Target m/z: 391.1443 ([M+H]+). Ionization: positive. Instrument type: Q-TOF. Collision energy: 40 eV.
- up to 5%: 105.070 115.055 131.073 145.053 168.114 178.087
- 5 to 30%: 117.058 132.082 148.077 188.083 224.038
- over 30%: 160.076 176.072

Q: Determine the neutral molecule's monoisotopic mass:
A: 390.1362
Q: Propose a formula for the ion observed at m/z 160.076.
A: C10H10NO+
Q: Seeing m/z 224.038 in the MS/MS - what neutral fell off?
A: C8H13N3O
Q: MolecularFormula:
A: C18H22N4O4S
Q: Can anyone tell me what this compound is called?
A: N-[5-(cyclopentylmethyl)-1,3,4-oxadiazol-2-yl]-3,3-dimethyl-2-oxo-2,3-dihydro-1H-indole-5-sulfonamide
Q: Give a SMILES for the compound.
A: CC1(C)C(=O)Nc2ccc(S(=O)(=O)Nc3nnc(CC4CCCC4)o3)cc21
